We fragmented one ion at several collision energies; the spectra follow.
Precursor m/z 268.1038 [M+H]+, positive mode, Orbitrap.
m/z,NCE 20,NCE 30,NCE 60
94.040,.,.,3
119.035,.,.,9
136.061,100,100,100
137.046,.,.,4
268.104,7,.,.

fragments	136.061 C5H6N5+
formula	C10H13N5O4
class	Nucleosides, nucleotides, and analogues > Purine nucleosides
smiles	C1(O)C(O)C(CO)OC1n1cnc2c(N)ncnc21
reported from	Crocus sativus, Ophiocordyceps sinensis, Panax ginseng, among others
